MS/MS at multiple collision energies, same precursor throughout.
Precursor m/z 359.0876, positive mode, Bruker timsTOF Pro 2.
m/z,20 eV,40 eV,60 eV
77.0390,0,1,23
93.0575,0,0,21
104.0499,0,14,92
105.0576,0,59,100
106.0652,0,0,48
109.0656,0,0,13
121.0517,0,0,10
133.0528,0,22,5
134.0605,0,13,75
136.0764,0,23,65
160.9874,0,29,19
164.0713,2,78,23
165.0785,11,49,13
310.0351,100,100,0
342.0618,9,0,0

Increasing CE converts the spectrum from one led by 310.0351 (C14H10F2NO3S+) to one led by 105.0576 (C7H7N+).
1. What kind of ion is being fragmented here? [M+NH4]+
2. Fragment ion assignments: 310.0351 C14H10F2NO3S+, 165.0785 C9H11NO2+, 134.0605 C8H8NO+, 133.0528 C8H7NO+, 106.0652 C7H8N+, 105.0576 C7H7N+, 104.0499 C7H6N+, 77.0390 C6H5+
3. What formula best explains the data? C15H13F2NO4S
4. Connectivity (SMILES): COC(=O)c1ccc(C)c(NS(=O)(=O)c2ccc(F)cc2F)c1
5. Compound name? methyl 3-(2,4-difluorobenzenesulfonamido)-4-methylbenzoate
